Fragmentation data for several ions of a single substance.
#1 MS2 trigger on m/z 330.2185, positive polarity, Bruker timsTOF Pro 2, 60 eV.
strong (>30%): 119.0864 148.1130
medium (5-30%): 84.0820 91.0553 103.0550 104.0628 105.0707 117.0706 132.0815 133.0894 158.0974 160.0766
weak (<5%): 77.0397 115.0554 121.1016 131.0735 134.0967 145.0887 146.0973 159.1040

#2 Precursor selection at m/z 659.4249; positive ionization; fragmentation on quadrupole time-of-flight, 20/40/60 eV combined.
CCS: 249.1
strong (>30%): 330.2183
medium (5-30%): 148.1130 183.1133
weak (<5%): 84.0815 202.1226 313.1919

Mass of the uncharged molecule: 329.2112 from 330.2185 as [M+H]+; 329.2088 from 659.4249 as [2M+H]+.
- What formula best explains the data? C19H27N3O2
- Assign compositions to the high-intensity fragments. from the [2M+H]+ precursor, 330.2183 C19H28N3O2+, 183.1133 C9H15N2O2+, 148.1130 C10H14N+
- Name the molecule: 4-(3-aminopiperidine-1-carbonyl)-1-(2,4,6-trimethylphenyl)pyrrolidin-2-one
- Give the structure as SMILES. c1(C)cc(C)cc(C)c1N1CC(C(=O)N2CCCC(N)C2)CC1=O
